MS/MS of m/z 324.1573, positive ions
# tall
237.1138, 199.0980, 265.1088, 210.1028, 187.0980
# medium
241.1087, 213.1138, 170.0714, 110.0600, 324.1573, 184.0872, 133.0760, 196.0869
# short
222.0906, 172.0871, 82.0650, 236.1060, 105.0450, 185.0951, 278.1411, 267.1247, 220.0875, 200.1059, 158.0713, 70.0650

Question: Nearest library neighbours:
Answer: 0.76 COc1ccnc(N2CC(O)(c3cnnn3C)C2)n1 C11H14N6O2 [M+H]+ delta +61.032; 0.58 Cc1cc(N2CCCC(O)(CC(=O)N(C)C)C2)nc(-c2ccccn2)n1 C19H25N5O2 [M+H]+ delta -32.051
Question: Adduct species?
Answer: [M+H]+
Question: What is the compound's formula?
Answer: C16H17N7O
Question: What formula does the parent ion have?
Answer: C16H18N7O+
Question: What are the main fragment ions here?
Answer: 210.1028 C13H12N3+, 199.0980 C11H11N4+, 187.0980 C10H11N4+
Question: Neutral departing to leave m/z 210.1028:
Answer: C3H6N4O
Question: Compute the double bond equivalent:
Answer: 12
Question: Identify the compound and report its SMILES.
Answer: Cn1nncc1C1(O)CN(c2cc(C)nc(-c3ccccn3)n2)C1
Question: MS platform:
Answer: Orbitrap ID-X
Question: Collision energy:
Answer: 30% (normalized)
